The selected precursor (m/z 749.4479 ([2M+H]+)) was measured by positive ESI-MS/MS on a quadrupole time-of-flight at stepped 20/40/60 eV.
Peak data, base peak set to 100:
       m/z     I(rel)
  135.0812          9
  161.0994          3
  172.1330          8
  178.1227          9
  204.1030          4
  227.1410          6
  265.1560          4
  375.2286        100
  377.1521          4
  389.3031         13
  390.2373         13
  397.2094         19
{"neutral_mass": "374.2206", "formula": "C21H30N2O4", "smiles": "C1CC2(CCOCC2)OCCN1C(=O)NC1CC1c1ccc(OCC)cc1"}
